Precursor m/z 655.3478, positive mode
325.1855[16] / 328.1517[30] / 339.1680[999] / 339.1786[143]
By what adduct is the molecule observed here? [2M+Na]+. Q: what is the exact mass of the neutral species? 316.1787. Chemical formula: C18H24N2O3. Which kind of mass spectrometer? Bruker timsTOF Pro 2. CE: 40 eV. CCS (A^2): 247.1.
